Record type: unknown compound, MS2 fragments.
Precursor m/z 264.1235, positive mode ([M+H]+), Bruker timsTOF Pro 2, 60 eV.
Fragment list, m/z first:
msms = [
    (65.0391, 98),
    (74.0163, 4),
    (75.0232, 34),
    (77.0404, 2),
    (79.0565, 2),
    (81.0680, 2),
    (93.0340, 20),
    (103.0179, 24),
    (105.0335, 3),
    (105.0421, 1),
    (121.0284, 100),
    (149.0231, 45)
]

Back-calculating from [M+H]+, 264.1235 - 1.0073 yields a neutral mass of 263.1162 Da.
The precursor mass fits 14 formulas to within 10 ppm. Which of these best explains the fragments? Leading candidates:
C14H17NO4 +1.8 ppm, 99%
C15H13N5 -3.3 ppm, 56%
C12H14FN5O -7.7 ppm, 86%
C5H16F3N7S +8.5 ppm, 61%
Flag: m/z 149.0231 has no C12H14FN5O-derived formula; C14H17NO4 gives C8H5O3+.
In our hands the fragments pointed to C14H17NO4: +1.8 ppm, RDBE 7.
Fragments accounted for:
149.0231 C8H5O3+, loss of C6H13NO
121.0284 C7H5O2+, loss of C7H13NO2
103.0179 C7H3O+, loss of C7H15NO3
93.0340 C6H5O+, loss of C8H13NO3
75.0232 C6H3+, loss of C8H15NO4
74.0163 C6H2+, loss of C8H16NO4
65.0391 C5H5+, loss of C9H13NO4
Confirmed: CC1(CNC(=O)c2ccc(C(=O)O)cc2)CCOC1 (C14H17NO4).
